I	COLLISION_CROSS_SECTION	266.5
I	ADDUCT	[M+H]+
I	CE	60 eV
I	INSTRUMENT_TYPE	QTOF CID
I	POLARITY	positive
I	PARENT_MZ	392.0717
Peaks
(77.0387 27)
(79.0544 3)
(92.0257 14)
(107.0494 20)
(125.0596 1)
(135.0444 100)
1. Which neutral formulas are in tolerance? C25H10FNO3 (-0.1 ppm), C11H13F4N3O8 (+1.4 ppm), C17H14FN3O5S (+1.5 ppm), C16H17F3NO3PS (+6.5 ppm); 185 CHNOPSFCl formulas within 10 ppm
2. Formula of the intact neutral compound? C17H14FN3O5S
3. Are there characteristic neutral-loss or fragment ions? 135.0444 = methylenedioxybenzyl or methoxybenzoyl, 77.0387 = phenyl
4. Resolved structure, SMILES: C(=O)(Oc1cc(N)n(S(=O)(=O)c2cccc(F)c2)n1)c1ccc(OC)cc1
